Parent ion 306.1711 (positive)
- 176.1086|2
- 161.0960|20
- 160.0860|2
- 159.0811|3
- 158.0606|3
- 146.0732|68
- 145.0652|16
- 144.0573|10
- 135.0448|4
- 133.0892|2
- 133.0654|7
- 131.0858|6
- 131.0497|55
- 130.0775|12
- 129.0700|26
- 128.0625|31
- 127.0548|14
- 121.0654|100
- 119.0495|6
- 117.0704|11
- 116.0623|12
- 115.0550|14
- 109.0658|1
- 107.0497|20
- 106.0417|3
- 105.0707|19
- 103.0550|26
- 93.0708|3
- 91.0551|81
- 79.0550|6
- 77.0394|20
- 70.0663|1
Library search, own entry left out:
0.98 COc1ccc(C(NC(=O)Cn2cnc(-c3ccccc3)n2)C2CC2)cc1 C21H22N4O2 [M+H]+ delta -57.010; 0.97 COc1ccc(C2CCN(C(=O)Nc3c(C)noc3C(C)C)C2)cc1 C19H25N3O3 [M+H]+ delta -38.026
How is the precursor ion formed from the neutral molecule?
[M+H]+
Empirical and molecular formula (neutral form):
C17H23NO4
Which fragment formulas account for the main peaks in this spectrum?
146.0732 C10H10O+, 131.0497 C9H7O+, 129.0700 C10H9+, 128.0625 C10H8+, 121.0654 C8H9O+, 103.0550 C8H7+, 91.0551 C7H7+, 77.0394 C6H5+
How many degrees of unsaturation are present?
7
SMILES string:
COc1ccc(C2CCN(C(=O)CC(C)(C)C(=O)O)C2)cc1
Instrument:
Bruker timsTOF Pro 2
Collision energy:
60 eV
Collision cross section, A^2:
176.3
